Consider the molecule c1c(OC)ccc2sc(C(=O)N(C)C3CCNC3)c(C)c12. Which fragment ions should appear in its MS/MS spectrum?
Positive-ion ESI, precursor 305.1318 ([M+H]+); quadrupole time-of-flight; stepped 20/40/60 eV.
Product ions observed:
m/z=134.019 | height=290 | label=C8H6S+; m/z=162.013 | height=121 | label=C9H6OS+; m/z=177.038 | height=206 | label=C10H9OS+; m/z=205.033 | height=999 | label=C11H9O2S+; m/z=305.132 | height=250 | label=C16H21N2O2S+
Ion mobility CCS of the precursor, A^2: 252.8
